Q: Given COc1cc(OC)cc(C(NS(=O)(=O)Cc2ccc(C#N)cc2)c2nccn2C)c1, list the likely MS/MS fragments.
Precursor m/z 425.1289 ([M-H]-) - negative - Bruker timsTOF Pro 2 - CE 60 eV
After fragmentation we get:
63.963:29 77.966:14 102.034:2 116.051:100
CCS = 199.4
